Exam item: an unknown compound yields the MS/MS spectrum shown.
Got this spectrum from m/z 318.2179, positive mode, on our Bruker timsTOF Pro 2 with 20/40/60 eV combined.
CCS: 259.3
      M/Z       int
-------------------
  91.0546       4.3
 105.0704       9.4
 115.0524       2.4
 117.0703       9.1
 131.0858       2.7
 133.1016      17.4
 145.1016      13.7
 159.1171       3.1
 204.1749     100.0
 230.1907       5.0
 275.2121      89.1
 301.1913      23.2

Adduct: [M+H]+
Formula: C18H27N3O2
Smiles: CC(NC(N)=O)C(=O)N1CCC(Cc2ccc(C(C)C)cc2)C1
